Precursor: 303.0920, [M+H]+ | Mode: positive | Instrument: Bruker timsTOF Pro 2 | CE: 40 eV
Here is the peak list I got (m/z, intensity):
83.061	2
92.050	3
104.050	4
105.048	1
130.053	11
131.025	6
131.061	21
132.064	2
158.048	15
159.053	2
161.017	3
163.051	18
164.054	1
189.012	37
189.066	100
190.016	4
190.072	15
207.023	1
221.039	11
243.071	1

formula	C14H14N4O2S
smiles	COC(=O)c1cccn2cc(CSc3nccn3C)nc12
name	methyl 2-{[(1-methyl-1H-imidazol-2-yl)sulfanyl]methyl}imidazo[1,2-a]pyridine-8-carboxylate
